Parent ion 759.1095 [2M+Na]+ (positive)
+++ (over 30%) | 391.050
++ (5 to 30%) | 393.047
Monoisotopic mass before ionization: 368.0598
What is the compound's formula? C16H17ClN2O4S
Which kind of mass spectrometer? Bruker timsTOF Pro 2
CE: 20 eV
CCS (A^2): 249.5
